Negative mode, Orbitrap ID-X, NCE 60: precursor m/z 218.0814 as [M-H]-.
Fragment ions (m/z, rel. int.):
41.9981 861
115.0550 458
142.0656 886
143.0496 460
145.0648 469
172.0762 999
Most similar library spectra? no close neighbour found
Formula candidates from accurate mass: C7H14ClN5O (-0.1 ppm), C7H13F4NO2 (+2.0 ppm), C10H15F2NS (-3.0 ppm), C12H13NO3 (-4.0 ppm); 5 CHNOPSFCl formulas within 5 ppm
Formula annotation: C12H13NO3
What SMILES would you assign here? O=C(O)CNC(=O)c1ccc2c(c1)CCC2
